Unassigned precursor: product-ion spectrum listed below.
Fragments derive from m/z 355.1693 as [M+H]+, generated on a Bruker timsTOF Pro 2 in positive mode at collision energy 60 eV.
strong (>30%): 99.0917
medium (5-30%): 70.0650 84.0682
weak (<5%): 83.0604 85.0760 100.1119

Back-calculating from [M+H]+, 355.1693 - 1.0073 yields a neutral mass of 354.1620 Da.
Formula: C17H26N2O4S, +2.0 ppm, RDBE 6 (one of 61 candidates at 10 ppm).
Explained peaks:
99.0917 C5H11N2+, loss of C12H16O4S
85.0760 C4H9N2+, loss of C13H18O4S
84.0682 C4H8N2+, loss of C13H19O4S
70.0650 C4H8N+, loss of C13H19NO4S
Solution: 4-ethyl-3-{[4-(2-methylpropyl)piperazin-1-yl]sulfonyl}benzoic acid (C17H26N2O4S), SMILES c1c(C(=O)O)ccc(CC)c1S(=O)(=O)N1CCN(CC(C)C)CC1.
